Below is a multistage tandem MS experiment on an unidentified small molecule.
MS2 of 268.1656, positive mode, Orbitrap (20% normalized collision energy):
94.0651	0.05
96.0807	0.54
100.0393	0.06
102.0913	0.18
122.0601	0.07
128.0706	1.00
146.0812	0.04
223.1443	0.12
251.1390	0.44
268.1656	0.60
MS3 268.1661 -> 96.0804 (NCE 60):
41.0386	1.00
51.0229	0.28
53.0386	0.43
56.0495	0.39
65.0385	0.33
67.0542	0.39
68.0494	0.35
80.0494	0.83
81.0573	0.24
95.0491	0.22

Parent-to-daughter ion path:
C13H22N3O3+ -(C7H12N2O3)-> C6H10N+
adduct	[M+H]+
formula	C13H21N3O3
smiles	COC1CCN(C(=O)C(=O)N2CC(N)C3(CC3)C2)C1
name	1-{7-amino-5-azaspiro[2.4]heptan-5-yl}-2-[(3R)-3-methoxypyrrolidin-1-yl]ethane-1,2-dione
